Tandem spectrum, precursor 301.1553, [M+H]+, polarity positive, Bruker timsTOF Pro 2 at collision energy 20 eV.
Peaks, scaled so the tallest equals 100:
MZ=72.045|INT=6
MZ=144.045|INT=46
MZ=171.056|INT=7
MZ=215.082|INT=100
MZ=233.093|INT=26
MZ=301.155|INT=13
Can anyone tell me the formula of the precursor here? C17H21N2O3+
Determine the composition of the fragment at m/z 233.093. C12H13N2O3+
Neutral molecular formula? C17H20N2O3
Annotated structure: CCC1(C)COCCN1C(=O)c1cc(-c2ccccc2)no1
What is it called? 3-ethyl-3-methyl-4-(3-phenyl-1,2-oxazole-5-carbonyl)morpholine
